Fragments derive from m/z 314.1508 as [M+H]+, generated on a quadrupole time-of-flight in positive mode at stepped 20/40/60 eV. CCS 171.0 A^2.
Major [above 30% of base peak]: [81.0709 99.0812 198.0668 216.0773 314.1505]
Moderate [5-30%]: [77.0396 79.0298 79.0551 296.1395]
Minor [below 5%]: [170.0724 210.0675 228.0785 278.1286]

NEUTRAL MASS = 313.1426
PRECURSOR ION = C17H20N3O3+
FRAGMENTS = 198.0668 C11H8N3O+; 99.0812 C6H11O+; 81.0709 C6H9+
DIAGNOSTIC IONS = 77.0396 = phenyl
FORMULA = C17H19N3O3
RDBE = 10
GROUPS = amide; benzene ring
SMILES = c1cccc(NC(=O)c2cnccn2)c1OCC1CCCCO1
